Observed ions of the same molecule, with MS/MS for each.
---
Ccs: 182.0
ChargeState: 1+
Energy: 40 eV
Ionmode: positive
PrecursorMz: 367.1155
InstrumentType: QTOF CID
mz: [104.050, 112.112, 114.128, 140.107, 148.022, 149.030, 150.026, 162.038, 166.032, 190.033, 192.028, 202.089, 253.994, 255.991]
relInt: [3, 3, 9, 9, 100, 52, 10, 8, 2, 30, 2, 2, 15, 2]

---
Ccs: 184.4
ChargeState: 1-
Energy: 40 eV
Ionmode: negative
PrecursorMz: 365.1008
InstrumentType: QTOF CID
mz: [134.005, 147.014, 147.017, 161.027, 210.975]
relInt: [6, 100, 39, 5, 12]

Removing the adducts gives 366.1082 from 367.1155 as [M+H]+; 366.1081 from 365.1008 as [M-H]-.
formula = C17H22N2O3S2
fragments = from the [M+H]+ precursor, 253.994 C10H8NO3S2+; 149.030 C8H7NS+; 148.022 C8H6NS+; 140.107 C8H14NO+; 114.128 C7H16N+
smiles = O=C(CS(=O)(=O)Cc1nc2ccccc2s1)N1CCCCCCC1
name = 1-(azocan-1-yl)-2-[(1,3-benzothiazol-2-yl)methanesulfonyl]ethan-1-one
